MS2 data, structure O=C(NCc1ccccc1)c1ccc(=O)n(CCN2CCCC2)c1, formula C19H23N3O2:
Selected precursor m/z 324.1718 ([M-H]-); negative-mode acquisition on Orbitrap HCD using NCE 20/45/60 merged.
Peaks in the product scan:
abundant [> 30 %]: 94.0297	324.1715
less abundant [5–30 %]: 92.0505	120.0455	184.0768	191.1189	227.0831
